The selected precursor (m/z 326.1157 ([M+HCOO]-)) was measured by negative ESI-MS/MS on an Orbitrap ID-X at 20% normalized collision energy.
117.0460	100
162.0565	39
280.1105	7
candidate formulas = C10H21Cl2N5 (+0.3 ppm), C8H17ClFN7O (+2.8 ppm), C7H17FN7O2P (+3.4 ppm), C16H15N3O2 (+3.8 ppm); 11 CHNOPSFCl formulas within 5 ppm
formula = C16H15N3O2
neutral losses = CH2O2 (formic acid from the adduct) to 280.1105
rdbe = 11
smiles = N#Cc1ccc(NC(=O)NCC(O)c2ccccc2)cc1
